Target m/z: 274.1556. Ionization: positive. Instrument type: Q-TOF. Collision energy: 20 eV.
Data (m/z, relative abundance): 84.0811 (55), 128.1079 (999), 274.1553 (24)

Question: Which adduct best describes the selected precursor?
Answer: [M+H]+
Question: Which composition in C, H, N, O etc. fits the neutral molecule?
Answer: C15H19N3O2
Question: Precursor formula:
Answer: C15H20N3O2+
Question: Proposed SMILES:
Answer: CN(Cc1nnc(-c2ccccc2)o1)CC1CCCO1
